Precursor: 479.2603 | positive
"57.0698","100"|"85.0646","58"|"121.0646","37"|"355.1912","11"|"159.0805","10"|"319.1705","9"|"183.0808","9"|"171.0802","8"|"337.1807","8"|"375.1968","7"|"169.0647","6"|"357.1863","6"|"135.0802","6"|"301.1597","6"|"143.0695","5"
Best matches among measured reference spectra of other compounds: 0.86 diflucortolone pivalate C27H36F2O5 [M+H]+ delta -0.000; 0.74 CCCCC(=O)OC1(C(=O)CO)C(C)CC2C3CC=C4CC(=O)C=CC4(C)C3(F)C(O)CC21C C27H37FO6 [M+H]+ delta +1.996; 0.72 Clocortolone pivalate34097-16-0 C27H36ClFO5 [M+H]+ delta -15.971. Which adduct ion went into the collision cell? [M+H]+. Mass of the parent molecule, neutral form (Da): 478.2531. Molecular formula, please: C27H36F2O5. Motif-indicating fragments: 57.0698 = butyl cation. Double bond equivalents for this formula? 9. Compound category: Lipids and lipid-like molecules > Steroids and steroid derivatives > Pregnane steroids. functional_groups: ester, ketone, alcohol, steroid-type tetracycle. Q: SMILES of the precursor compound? CCCCC(=O)OCC(=O)C1C(C)CC2C3CC(F)C4=CC(=O)C=CC4(C)C3(F)C(O)CC21C. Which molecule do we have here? diflucortolone valerate. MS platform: Orbitrap ID-X. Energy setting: NCE 15/20/60 merged.
